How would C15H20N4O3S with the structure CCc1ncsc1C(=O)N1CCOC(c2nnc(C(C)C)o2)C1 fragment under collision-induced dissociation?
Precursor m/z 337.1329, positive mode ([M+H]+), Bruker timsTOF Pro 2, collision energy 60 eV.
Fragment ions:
strong (>30%): 85.011 112.022 [C5H6NS+] 140.017 [C6H6NOS+]
medium (5-30%): 87.007 113.006 142.013 169.044 [C7H9N2OS+]
weak (<5%): 84.044 [C4H6NO+]
CCS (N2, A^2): 178.4
